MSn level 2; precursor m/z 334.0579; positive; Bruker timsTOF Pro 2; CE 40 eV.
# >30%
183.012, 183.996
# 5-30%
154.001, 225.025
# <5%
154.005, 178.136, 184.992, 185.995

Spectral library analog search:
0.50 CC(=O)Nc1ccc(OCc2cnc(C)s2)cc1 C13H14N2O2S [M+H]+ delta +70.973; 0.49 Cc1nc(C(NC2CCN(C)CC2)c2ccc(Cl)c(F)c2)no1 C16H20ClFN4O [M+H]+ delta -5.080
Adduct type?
[M+H]+
Neutral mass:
333.0492
Candidate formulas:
C10H13Cl2N7O2 (-0.5 ppm), C13H11ClF3N3O2 (+4.3 ppm), C11H7F4N5O3 (+6.4 ppm), C9H18ClFN3O3PS (+8.2 ppm), C21H7N3O2 (-9.6 ppm); 84 CHNOPSFCl formulas within 10 ppm
Formula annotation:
C13H11ClF3N3O2
Fragmentation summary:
183.996 C8H4ClFNO+, 183.012 C8H5ClFN2+
Report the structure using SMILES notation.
Cc1nc(C(NC(=O)C(C)(F)F)c2ccc(Cl)c(F)c2)no1
Annotated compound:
N-[(4-chloro-3-fluorophenyl)(5-methyl-1,2,4-oxadiazol-3-yl)methyl]-2,2-difluoropropanamide
